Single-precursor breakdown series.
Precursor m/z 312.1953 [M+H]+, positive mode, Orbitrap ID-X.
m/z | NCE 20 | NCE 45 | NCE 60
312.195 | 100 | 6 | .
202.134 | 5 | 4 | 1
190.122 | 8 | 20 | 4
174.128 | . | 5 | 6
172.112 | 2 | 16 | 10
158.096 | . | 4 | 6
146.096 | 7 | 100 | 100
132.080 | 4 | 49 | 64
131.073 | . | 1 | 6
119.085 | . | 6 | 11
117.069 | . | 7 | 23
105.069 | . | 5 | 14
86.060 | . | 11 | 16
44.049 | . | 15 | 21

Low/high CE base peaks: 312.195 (C20H26NO2+) / 146.096 (C10H12N+).
1. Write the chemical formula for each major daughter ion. 190.122 C12H16NO+, 172.112 C12H14N+, 146.096 C10H12N+, 132.080 C9H10N+, 119.085 C9H11+, 117.069 C9H9+, 105.069 C8H9+, 86.060 C4H8NO+
2. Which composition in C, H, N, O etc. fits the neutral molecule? C20H25NO2
3. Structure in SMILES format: Cc1cccc(C)c1OCC(O)CN1CCc2ccccc2C1
